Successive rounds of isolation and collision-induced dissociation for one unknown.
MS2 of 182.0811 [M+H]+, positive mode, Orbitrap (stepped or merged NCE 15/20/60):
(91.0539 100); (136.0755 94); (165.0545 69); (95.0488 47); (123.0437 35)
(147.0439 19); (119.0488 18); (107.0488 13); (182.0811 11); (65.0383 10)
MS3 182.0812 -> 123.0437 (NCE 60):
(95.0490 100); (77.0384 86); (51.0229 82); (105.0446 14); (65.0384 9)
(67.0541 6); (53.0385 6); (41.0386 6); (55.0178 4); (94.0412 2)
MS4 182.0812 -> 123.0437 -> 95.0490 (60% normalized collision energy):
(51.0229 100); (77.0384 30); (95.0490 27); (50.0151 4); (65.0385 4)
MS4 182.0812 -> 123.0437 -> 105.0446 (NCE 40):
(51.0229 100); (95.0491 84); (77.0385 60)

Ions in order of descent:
C9H12NO3+ -(C2H5NO)-> C7H7O2+ -(CO)-> C6H7O+
{"formula": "C9H11NO3", "smiles": "NC(Cc1ccc(O)cc1)C(=O)O", "name": "L-tyrosine"}
